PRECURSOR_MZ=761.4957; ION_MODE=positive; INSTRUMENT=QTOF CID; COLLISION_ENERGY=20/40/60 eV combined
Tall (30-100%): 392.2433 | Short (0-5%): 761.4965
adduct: [2M+Na]+
formula: C21H31N5O
fragments: 392.2433 C21H31N5NaO+
